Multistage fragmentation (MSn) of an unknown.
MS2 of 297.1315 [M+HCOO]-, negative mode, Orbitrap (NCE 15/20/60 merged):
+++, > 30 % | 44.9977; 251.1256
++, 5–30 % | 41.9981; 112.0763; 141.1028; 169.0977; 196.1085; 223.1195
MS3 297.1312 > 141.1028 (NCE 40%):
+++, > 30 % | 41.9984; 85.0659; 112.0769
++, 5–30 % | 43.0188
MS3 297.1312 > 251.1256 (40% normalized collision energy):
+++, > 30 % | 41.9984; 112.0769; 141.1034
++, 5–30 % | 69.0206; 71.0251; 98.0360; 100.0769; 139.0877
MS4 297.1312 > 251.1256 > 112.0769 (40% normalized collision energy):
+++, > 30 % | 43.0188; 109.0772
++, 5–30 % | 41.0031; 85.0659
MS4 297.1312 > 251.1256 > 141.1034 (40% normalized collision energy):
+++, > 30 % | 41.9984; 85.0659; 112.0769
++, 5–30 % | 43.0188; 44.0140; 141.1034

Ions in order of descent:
C11H17N6O4- -(C4H4N4O3)-> C7H13N2O-
C11H17N6O4- -(CH2O2)-> C10H15N6O2- -(C4H5N5O)-> C6H10NO-
C11H17N6O4- -(CH2O2)-> C10H15N6O2- -(C3H2N4O)-> C7H13N2O-
Elemental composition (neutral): C10H16N6O2. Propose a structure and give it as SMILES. CC(C)C1C(=O)NCCN1C(=O)Cn1cnnn1.
